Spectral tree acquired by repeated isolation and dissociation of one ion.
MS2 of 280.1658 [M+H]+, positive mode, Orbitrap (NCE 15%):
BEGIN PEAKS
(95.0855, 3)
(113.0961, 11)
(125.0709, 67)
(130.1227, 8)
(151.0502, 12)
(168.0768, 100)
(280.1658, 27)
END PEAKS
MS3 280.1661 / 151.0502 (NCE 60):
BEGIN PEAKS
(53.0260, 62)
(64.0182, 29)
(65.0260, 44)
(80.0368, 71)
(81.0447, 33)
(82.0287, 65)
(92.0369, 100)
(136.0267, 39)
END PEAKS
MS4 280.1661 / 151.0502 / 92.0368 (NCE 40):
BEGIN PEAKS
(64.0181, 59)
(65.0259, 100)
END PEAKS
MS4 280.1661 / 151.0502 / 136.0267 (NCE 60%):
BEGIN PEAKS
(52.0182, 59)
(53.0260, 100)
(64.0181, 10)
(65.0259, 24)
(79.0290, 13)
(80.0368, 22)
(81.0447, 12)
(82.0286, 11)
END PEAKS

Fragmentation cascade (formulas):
C14H22N3O3+, minus C7H15NO gives C7H7N2O2+, minus C2H3O2 gives C5H4N2+
C14H22N3O3+, minus C7H15NO gives C7H7N2O2+, minus CH3 gives C6H4N2O2+
Question: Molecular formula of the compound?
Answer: C14H21N3O3
Question: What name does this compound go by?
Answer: 3-(4-ethyloxan-4-yl)-1-(2-methoxypyridin-3-yl)urea
Question: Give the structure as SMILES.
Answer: CCC1(NC(=O)Nc2cccnc2OC)CCOCC1
